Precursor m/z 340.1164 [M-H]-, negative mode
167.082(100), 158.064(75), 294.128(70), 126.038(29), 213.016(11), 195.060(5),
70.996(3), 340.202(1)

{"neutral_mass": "341.1232", "candidate_formulas": "C15H15N7O3 (+0.1 ppm), C17H18F3NO3 (-0.6 ppm), C15H23N3O2S2 (+1.5 ppm); 61 CHNOPSFCl formulas within 10 ppm", "formula": "C15H23N3O2S2", "fragments": "294.128 C14H20N3O2S-, 213.016 C8H9N2OS2-, 167.082 C8H11N2O2-, 158.064 C7H12NOS-, 126.038 C6H8NS-", "smiles": "CCc1nc(C)c(C(=O)N2CSCC2C(=O)NC(C)CC)s1", "name": "N-(butan-2-yl)-3-(2-ethyl-4-methyl-1,3-thiazole-5-carbonyl)-1,3-thiazolidine-4-carboxamide", "instrument": "Bruker timsTOF Pro 2", "collision_energy": "20 eV", "ccs": "179.3"}
